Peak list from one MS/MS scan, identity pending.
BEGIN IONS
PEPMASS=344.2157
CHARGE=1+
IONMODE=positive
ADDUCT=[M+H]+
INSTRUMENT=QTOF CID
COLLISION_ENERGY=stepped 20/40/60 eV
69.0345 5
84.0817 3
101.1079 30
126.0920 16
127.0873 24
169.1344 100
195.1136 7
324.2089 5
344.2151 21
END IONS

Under [M+H]+, neutral M equals 344.2157 - 1.0073 = 343.2084 Da.
Elemental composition C17H27F2N3O2 (+3.8 ppm, RDBE 5), picked from 24 formulas within 10 ppm.
Fragments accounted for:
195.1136 C10H15N2O2+, loss of C7H13F2N
169.1344 C9H17N2O+, loss of C8H11F2NO
127.0873 C6H11N2O+, loss of C11H17F2NO
126.0920 C7H12NO+, loss of C10H16F2N2O
101.1079 C5H13N2+, loss of C12H15F2NO2
Note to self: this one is O=C(NCC1CCC(F)(F)CC1)N1CCCN(C(=O)C2CC2)CC1, C17H27F2N3O2.
